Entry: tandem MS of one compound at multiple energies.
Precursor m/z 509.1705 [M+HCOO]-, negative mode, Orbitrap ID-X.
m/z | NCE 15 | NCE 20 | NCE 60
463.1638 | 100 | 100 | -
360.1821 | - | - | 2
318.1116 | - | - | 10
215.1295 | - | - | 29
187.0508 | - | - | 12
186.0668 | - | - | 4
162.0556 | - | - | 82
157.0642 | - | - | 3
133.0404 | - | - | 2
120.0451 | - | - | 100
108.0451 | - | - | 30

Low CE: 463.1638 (C24H24ClN6O2-) most intense. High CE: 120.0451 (C7H6NO-) most intense.
- Which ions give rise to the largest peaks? 463.1638 C24H24ClN6O2-; 318.1116 C15H17ClN5O-; 162.0556 C9H8NO2-; 120.0451 C7H6NO-; 108.0451 C6H6NO-
- Which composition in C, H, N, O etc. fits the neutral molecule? C24H25ClN6O2
- Identify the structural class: Diazinanes / Piperazines
- Can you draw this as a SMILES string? N1(c2ccc(Nc3ncc(Cl)c(Oc4cccc(NC(=O)C=C)c4)n3)cc2)CCN(C)CC1
